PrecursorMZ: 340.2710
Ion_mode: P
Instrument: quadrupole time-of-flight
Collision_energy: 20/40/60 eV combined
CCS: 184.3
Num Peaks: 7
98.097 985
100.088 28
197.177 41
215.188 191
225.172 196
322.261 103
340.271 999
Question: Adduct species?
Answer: [M+H]+
Question: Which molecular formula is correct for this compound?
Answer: C17H33N5O2
Question: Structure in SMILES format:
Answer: CC1(C(=O)NCC(CN)NC(=O)C2(C)CCCCN2)CCCCN1
